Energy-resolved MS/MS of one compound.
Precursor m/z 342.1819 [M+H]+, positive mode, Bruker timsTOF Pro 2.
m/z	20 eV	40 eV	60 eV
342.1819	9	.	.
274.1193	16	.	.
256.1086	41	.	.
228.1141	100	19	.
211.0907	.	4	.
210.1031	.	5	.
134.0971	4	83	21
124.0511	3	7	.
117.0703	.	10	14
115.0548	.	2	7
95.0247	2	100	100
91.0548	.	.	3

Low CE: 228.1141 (C13H14N3O+) most intense. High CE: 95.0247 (C4H3N2O+) most intense.
Fragments	274.1193 C14H16N3O3+; 256.1086 C14H14N3O2+; 228.1141 C13H14N3O+; 134.0971 C9H12N+; 117.0703 C9H9+; 95.0247 C4H3N2O+
Formula	C19H23N3O3
Smiles	c1cnn(C2CCCC2)c1C(=O)NCC(C)(C(=O)O)c1ccccc1
